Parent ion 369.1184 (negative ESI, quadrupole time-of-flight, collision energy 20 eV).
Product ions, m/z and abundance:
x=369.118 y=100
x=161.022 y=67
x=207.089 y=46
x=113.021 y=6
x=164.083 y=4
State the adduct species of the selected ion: [M-H]-
Formula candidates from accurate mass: C16H17F3N4O3 (+1.1 ppm), C20H20FN2O2P (+2.8 ppm), C11H20F2N6O4S (+5.9 ppm), C12H13F3N10O (+8.3 ppm); 113 CHNOPSFCl formulas within 10 ppm
Determine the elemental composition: C16H17F3N4O3
Calculated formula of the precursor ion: C16H16F3N4O3-
Predicted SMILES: COCc1nc2n(n1)CC(NC(=O)c1cc(OC(F)F)ccc1F)CC2
